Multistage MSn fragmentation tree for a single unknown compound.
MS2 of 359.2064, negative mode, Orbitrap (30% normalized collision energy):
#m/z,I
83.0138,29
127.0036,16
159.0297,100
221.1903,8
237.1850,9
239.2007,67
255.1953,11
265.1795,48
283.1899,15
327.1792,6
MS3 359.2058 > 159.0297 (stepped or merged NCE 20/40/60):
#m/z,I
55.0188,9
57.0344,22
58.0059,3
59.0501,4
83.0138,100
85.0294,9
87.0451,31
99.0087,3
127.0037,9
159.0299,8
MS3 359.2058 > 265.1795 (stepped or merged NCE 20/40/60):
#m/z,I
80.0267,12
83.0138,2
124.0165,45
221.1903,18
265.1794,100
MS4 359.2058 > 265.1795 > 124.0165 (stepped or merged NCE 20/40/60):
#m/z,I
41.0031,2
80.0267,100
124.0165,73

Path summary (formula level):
C18H31O7- -(C12H24O2)-> C6H7O5-
C18H31O7- -(C2H6O4)-> C16H25O3- -(C10H21)-> C6H4O3-
Adduct: [M-H]-
Formula: C18H32O7
Class: Organic acids and derivatives > Carboxylic acids and derivatives > Tricarboxylic acids and derivatives
Smiles: C(CCCCCC)CCCC(C(=O)O)C(O)(CCC(=O)OC)C(=O)O
